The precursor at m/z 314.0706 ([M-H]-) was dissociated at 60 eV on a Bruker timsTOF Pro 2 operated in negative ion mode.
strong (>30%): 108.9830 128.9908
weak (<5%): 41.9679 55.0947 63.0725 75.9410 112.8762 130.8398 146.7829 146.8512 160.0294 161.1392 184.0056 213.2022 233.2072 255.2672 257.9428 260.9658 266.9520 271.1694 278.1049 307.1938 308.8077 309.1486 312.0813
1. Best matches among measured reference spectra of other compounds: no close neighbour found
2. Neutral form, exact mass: 315.0786
3. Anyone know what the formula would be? C13H15ClFN3O3
4. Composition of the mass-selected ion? C13H14ClFN3O3-
5. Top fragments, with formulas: 128.9908 C6H3ClF-
6. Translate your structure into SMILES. NC(=O)NC(=O)CNC1CCOC1c1ccc(Cl)c(F)c1
